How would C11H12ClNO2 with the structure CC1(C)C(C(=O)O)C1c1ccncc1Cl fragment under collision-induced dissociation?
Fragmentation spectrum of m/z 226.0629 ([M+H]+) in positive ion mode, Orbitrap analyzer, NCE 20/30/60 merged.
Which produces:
226.0627 100 C11H13ClNO2+
182.0729 54 C10H13ClN+
166.0416 39 C9H9ClN+
181.0650 33 C10H12ClN+
190.0860 32 C11H12NO2+
127.0180 25
130.0649 18 C9H8N+
140.0259 14 C7H7ClN+
